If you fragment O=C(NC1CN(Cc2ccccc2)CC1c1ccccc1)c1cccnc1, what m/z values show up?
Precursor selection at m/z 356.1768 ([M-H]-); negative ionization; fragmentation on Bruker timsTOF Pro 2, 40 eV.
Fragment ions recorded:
major (>30%) at m/z 78.0353 [C5H4N-],174.0682 [C9H8N3O-].
moderate (5-30%) at m/z 103.0300 [C6H3N2-],121.0403 [C6H5N2O-],147.0553 [C8H7N2O-],223.0891 [C14H11N2O-].
minor (<5%) at m/z 116.0495 [C8H6N-],161.0607 [C8H7N3O-],356.1797 [C23H22N3O-].
CCS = 196.3
